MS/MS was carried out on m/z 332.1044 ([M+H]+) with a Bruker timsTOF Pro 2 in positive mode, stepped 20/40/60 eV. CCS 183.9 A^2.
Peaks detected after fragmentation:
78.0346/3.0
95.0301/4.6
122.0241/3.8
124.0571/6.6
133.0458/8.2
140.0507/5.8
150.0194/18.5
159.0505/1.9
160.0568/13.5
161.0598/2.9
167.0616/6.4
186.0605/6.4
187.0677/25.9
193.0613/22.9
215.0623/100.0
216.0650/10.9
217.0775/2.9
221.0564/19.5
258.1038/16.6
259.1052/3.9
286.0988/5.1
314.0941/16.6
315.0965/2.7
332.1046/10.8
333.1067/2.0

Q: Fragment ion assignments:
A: 314.0941 C16H13FN3O3+; 258.1038 C14H13FN3O+; 221.0564 C10H9N2O4+; 193.0613 C9H9N2O3+; 124.0571 C7H7FN+
Q: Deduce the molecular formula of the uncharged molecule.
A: C16H14FN3O4
Q: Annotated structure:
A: c1ccc(NC(=O)CN(C)C(=O)c2ccc(C(=O)O)nc2)cc1F
